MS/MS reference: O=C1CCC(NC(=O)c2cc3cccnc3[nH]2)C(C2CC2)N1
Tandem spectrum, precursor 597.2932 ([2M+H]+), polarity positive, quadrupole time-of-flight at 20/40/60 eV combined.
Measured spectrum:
mz:299.1508 int:100 [C16H19N4O2+]
mz:145.0393 int:42 [C8H5N2O+]
mz:138.0916 int:9 [C8H12NO+]
mz:137.1080 int:8 [C8H13N2+]
mz:155.1189 int:7 [C8H15N2O+]
mz:282.1239 int:7 [C16H16N3O2+]
mz:162.0672 int:3 [C8H8N3O+]
mz:121.0659 int:2 [C8H9O+]
mz:281.1398 int:2 [C16H17N4O+]
Ion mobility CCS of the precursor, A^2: 242.7
